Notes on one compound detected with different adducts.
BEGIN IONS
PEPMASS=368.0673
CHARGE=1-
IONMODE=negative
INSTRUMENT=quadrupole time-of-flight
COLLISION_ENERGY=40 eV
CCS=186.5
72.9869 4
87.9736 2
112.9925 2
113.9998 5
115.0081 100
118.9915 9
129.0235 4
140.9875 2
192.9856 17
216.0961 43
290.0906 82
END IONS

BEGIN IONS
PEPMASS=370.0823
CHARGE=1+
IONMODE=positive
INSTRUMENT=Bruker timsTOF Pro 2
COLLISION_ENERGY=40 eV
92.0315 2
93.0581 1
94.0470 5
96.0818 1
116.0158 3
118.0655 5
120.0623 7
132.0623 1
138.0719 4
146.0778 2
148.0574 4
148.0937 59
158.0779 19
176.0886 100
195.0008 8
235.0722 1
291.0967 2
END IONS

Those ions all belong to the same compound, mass 369.0746 from 368.0673 as [M-H]-, 369.0750 from 370.0823 as [M+H]+.
What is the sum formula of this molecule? C11H17F2N5O3S2
For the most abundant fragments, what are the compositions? from the [M+H]+ precursor, 195.0008 C3H7N4O2S2+, 176.0886 C8H12F2NO+, 158.0779 C8H10F2N+, 148.0937 C7H12F2N+, 120.0623 C5H8F2N+
Inferred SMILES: CS(=O)(=O)Nc1nnc(NC(=O)C2CCN(CC(F)F)CC2)s1
